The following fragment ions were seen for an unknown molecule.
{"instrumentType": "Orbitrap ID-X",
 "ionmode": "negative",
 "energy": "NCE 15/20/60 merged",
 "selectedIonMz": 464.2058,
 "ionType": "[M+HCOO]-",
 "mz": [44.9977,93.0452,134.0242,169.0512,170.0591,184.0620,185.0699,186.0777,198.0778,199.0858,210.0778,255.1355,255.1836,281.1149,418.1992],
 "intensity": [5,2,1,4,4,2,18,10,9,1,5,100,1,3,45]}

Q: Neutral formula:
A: C22H25N7O2
Q: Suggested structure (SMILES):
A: CCOc1ccccc1NC(=O)N1CCN(c2ccc(Nc3cccnc3)nn2)CC1
